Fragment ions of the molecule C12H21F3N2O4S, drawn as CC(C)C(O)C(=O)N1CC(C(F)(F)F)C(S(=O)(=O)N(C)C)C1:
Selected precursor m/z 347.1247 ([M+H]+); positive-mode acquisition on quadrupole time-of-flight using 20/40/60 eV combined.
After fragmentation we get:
| 质荷比 | 相对强度 |
| ----- | ----- |
| 138.053 | 44 |
| 166.084 | 12 |
| 202.015 | 43 |
| 209.091 | 14 |
| 247.073 | 100 |
| 273.052 | 19 |
| 329.115 | 11 |
| 347.125 | 56 |
CCS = 169.8
